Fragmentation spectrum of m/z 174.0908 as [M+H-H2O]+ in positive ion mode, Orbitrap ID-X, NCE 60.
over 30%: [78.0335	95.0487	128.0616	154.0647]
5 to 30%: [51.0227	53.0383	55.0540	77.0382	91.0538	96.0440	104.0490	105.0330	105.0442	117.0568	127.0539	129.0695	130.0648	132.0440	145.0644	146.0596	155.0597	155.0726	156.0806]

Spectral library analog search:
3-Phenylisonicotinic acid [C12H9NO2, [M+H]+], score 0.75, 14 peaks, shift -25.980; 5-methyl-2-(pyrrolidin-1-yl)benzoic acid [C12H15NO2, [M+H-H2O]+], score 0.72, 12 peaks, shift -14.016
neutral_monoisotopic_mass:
191.0946
Anyone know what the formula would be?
C11H13NO2
Fragment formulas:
145.0644 C10H9O+, 129.0695 C10H9+, 128.0616 C10H8+, 95.0487 C6H7O+, 51.0227 C4H3+
Total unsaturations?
6
Output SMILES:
O=C(O)c1ccccc1N1CCCC1
